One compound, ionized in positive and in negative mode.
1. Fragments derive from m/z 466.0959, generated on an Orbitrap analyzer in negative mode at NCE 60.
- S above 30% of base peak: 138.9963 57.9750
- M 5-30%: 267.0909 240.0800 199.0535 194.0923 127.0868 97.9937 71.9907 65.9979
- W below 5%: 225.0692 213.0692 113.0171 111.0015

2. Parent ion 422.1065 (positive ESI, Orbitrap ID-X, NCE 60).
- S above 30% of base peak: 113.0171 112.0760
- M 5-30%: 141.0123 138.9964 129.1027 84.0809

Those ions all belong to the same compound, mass 421.0977 from 466.0959 as [M+HCOO]-, 421.0992 from 422.1065 as [M+H]+.
{"formula": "C18H20ClN5O3S", "fragments": "from the [M+H]+ precursor, 141.0123 C5H5N2OS+, 129.1027 C6H13N2O+, 113.0171 C4H5N2S+, 112.0760 C6H10NO+, 84.0809 C5H10N+", "smiles": "C(C(=O)N1CCC(C(N)=O)CC1)c1csc(NC(=O)Nc2ccc(Cl)cc2)n1", "name": "1-[2-(2-{[(4-CHLOROPHENYL)CARBAMOYL]AMINO}-1,3-THIAZOL-4-YL)ACETYL]PIPERIDINE-4-CARBOXAMIDE"}
